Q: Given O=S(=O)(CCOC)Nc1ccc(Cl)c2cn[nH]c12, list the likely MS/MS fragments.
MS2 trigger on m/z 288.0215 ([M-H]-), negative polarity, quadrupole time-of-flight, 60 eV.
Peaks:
63.9634 45 O2S-
64.9709 11 HO2S-
90.9864 38 C2H3O2S-
102.0229 42
119.0255 7
129.0310 5
130.0413 71 C7H4N3-
165.0104 100
